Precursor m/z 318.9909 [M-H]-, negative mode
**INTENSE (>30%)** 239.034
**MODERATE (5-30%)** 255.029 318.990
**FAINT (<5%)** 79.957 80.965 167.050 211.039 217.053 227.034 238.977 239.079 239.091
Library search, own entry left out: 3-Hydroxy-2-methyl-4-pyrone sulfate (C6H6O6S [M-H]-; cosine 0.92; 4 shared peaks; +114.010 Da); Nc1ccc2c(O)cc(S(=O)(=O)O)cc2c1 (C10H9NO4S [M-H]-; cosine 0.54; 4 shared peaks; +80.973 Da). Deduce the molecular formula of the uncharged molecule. C14H8O7S. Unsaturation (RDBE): 11. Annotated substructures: ketone; phenol; sulfonic acid; benzene ring. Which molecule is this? 3-Alizarinsulfonic acid. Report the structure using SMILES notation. c1(O)c(O)c(S(=O)(=O)O)cc2c1C(=O)c1ccccc1C2=O. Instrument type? Orbitrap ID-X. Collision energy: 45% (normalized).
